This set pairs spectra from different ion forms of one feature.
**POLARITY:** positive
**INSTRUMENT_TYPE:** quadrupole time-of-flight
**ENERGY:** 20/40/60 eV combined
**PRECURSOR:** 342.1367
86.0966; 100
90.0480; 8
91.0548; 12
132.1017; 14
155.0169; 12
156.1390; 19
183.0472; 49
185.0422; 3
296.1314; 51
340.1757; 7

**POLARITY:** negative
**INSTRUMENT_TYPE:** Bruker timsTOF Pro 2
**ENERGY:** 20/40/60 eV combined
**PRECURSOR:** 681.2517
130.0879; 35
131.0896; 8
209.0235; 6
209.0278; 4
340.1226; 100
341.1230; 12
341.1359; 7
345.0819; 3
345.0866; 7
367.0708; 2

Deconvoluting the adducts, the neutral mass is 341.1294 from 342.1367 as [M+H]+, 341.1295 from 681.2517 as [2M-H]-.
- Composition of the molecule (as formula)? C16H23NO5S
- Annotated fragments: from the [2M-H]- precursor, 340.1226 C16H22NO5S-; 209.0278 C10H9O3S-; 130.0879 C6H12NO2-
- So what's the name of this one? (2R)-2-{2-[3-(ethanesulfonyl)phenyl]acetamido}-4-methylpentanoic acid
- Which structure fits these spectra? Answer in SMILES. CCS(=O)(=O)c1cccc(CC(=O)NC(CC(C)C)C(=O)O)c1
